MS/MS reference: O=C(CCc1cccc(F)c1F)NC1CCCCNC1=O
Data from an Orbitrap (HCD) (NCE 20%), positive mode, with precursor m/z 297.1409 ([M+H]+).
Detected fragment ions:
84.080 7 C5H10N+
112.075 3 C6H10NO+
129.102 100 C6H13N2O+
141.051 3 C8H7F2+
279.131 7 C15H17F2N2O+
297.141 4 C15H19F2N2O2+
